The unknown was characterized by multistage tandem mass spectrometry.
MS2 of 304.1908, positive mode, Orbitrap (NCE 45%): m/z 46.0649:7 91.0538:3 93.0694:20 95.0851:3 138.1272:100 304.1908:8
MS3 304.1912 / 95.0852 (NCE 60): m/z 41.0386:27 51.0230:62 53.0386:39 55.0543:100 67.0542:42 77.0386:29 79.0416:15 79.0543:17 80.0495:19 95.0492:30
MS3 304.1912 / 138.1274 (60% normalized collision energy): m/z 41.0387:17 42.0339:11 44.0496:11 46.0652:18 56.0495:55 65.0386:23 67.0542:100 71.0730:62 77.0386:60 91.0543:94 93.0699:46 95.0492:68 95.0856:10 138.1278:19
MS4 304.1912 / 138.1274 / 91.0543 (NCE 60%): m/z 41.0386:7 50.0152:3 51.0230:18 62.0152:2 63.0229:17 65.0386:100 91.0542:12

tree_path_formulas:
C18H26NO3+, minus C11H15NO3 gives C7H11+
C18H26NO3+, minus C9H10O3 gives C9H16N+, minus C2H9N gives C7H7+
{"adduct": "[M]+", "formula": "C18H26NO3+", "smiles": "C[N+]1(C)C2CCC1CC(OC(=O)C(CO)c1ccccc1)C2", "name": "Methylatropine"}
